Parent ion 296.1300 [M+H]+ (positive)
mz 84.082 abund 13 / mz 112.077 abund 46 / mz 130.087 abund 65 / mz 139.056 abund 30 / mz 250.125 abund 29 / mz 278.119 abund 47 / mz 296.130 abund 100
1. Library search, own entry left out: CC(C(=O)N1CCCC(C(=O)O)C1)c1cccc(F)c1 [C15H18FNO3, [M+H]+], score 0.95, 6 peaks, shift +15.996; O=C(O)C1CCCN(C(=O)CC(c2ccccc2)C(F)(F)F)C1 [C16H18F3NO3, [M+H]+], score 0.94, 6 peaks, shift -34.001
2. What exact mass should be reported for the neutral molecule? 295.1220
3. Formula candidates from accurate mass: C8H18FN7O2S (+0.2 ppm), C10H22ClN5OS (-2.2 ppm), C15H18FNO4 (+2.5 ppm), C13H20F3NOS (+3.2 ppm), C8H15F2N7O3 (+7.7 ppm); 27 CHNOPSFCl formulas within 10 ppm
4. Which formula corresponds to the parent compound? C15H18FNO4
5. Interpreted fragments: 278.119 C15H17FNO3+, 250.125 C14H17FNO2+, 139.056 C8H8FO+, 130.087 C6H12NO2+, 112.077 C6H10NO+
6. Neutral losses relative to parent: H2O (water) to 278.119, CH2O2 (formic acid (or H2O + CO)) to 250.125
7. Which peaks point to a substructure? 84.082 = tetrahydropyridinium (piperidine type)
8. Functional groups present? carboxylic acid, amide, methoxy, benzene ring, piperidine, aryl fluoride
9. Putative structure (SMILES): COc1ccc(CC(=O)N2CCCC(C(=O)O)C2)cc1F
10. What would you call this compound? 1-[2-(3-fluoro-4-methoxyphenyl)acetyl]piperidine-3-carboxylic acid
11. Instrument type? Bruker timsTOF Pro 2
12. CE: 20 eV
13. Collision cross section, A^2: 166.0
